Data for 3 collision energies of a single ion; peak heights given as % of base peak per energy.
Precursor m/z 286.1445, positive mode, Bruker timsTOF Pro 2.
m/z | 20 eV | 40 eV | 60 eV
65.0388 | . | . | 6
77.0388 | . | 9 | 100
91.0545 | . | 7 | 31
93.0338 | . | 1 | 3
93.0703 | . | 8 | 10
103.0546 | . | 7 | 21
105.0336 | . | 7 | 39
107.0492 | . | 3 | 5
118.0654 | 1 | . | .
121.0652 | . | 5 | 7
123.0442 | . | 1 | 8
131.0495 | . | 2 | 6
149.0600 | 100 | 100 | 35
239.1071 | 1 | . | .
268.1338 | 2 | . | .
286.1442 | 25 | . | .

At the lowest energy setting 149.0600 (C9H9O2+) is the base peak; at the highest, 77.0388 (C6H5+) is.
So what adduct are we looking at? [M+H]+
Major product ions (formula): 149.0600 C9H9O2+; 105.0336 C7H5O+; 103.0546 C8H7+; 91.0545 C7H7+; 77.0388 C6H5+
Identify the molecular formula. C17H19NO3
Structure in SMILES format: OCc1ccccc1CNCc1cccc2c1OCCO2
